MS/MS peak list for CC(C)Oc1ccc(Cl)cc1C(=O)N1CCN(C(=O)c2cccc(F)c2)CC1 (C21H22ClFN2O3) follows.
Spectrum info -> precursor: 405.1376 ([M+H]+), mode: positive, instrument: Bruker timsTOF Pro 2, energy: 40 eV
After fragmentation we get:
- {95.0294, 8} C6H4F+
- {123.0245, 83} C7H4FO+
- {126.9951, 3} C6H4ClO+
- {154.9902, 100}
- {166.0671, 12} C9H9FNO+
- {179.0267, 7}
- {209.1092, 51}
Collision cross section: 198.2
